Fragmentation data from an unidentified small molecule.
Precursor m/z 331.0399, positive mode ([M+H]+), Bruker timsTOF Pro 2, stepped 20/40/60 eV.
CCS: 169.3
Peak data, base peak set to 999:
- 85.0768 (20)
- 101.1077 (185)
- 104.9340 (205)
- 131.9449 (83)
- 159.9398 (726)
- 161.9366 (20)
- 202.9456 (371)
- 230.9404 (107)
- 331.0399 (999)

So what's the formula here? C11H15BrN4O3. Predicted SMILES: CN(C(=O)Cn1cc(Br)c(=O)[nH]c1=O)C1CCNC1.
